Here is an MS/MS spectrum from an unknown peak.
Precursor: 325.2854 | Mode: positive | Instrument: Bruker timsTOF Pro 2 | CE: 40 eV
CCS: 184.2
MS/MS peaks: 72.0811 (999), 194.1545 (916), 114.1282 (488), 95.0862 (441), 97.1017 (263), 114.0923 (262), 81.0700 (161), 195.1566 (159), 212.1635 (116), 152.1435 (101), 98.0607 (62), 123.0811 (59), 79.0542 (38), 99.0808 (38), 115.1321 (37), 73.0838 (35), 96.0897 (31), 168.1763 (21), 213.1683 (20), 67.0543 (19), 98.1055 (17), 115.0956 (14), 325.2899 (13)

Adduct [M+H]+ -> M = 325.2854 - 1.0073 = 324.2781 Da
The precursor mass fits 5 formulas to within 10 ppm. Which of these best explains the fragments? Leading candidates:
C19H36N2O2 +1.4 ppm, 93%
C12H33FN8O +6.1 ppm, 37%
C17H35F3N2 +8.9 ppm, 37%
C15H32N8 +9.7 ppm, 84%
C14H34F2N6 -9.8 ppm, 35%
The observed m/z 114.0923 matches C6H12NO+, which is contained in C19H36N2O2 and absent from C15H32N8.
Fragment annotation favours C19H36N2O2, with a +1.4 ppm error and RDBE of 3.
Taking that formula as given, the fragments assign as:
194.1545 C12H20NO+, loss of C7H17NO
114.1282 C7H16N+, loss of C12H21NO2
114.0923 C6H12NO+, loss of C13H25NO
97.1017 C7H13+, loss of C12H24N2O2
95.0862 C7H11+, loss of C12H26N2O2
81.0700 C6H9+, loss of C13H28N2O2
72.0811 C4H10N+, loss of C15H27NO2
Cleaved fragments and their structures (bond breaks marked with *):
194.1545 *C(C)(C)CNC(=O)CC1(*)CCCCC1
114.1282 *N1CC(C)CC(C)C1
114.0923 *CC(=O)NCC(*)(C)C
95.0862 *CC1(*)CCCCC1
Candidate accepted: CC1CC(C)CN(C(C)(C)CNC(=O)CC2(O)CCCCC2)C1, C19H36N2O2.
